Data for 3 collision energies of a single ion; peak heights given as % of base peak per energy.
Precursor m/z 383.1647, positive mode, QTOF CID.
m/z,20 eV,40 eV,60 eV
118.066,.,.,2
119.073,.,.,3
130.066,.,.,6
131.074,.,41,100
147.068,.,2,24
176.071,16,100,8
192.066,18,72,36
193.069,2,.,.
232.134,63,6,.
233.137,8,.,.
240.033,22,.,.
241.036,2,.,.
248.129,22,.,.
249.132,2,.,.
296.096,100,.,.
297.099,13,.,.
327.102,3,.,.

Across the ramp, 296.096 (C14H18NO4S+) is the base peak at the low end and 131.074 (C9H9N+) at the high end.
{"adduct": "[M+H]+", "fragments": "296.096 C14H18NO4S+, 240.033 C10H10NO4S+, 232.134 C14H18NO2+, 176.071 C10H10NO2+, 147.068 C9H9NO+, 131.074 C9H9N+", "formula": "C18H26N2O5S", "smiles": "c12cc(S(=O)(=O)N3CCOCC3)ccc1N(CC(=O)OC(C)(C)C)CC2"}
